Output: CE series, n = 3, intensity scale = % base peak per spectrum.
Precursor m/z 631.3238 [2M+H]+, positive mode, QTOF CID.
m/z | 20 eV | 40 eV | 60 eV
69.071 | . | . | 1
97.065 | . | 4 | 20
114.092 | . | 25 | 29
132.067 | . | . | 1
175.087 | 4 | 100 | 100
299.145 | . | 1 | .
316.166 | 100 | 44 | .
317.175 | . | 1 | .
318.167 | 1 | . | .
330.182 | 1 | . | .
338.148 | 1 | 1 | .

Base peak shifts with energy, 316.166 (C17H22N3O3+) first, then 175.087 (C10H11N2O+) at the top of the ramp.
Write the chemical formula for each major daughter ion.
316.166 C17H22N3O3+, 175.087 C10H11N2O+, 114.092 C6H12NO+, 97.065 C6H9O+
Molecular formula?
C17H21N3O3
Enter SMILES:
Cc1ccc(NC(=O)C(N)C2CCOCC2)cc1-c1ncco1
